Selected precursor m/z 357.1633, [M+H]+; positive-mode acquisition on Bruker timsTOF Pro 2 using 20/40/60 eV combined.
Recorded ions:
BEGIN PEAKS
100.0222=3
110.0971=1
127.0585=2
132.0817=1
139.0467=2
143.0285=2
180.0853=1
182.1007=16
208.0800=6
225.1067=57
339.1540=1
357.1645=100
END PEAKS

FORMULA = C20H24N2O2S
SMILES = Cc1nc(C2CCCCC2)sc1C(=O)NC1c2ccccc2CC1O
